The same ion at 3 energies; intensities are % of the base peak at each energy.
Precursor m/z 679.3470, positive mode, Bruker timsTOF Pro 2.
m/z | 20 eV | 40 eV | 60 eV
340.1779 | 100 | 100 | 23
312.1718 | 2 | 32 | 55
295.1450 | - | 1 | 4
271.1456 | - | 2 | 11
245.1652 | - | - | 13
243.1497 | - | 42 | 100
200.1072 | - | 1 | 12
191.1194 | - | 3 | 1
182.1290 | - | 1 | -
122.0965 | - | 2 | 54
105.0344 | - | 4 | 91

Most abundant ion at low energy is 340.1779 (C18H22N5O2+); at high energy it is 243.1497 (C15H19N2O+).
Q: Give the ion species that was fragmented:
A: [2M+H]+
Q: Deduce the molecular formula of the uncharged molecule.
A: C18H21N5O2
Q: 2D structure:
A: O=C(c1ccccc1)N1CCC2(CCN(C(=O)c3c[nH]nn3)CC2)C1
